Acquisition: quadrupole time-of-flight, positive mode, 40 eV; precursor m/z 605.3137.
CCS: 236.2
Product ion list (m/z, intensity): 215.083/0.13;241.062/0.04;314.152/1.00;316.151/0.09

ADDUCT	[2M+Na]+
FORMULA	C12H25N3O3S
FRAGMENTS	241.062 C8H14N2NaO3S+
SMILES	CCC(C)NC(=O)N1CCCCC1CNS(C)(=O)=O
NAME	N-(butan-2-yl)-2-(methanesulfonamidomethyl)piperidine-1-carboxamide
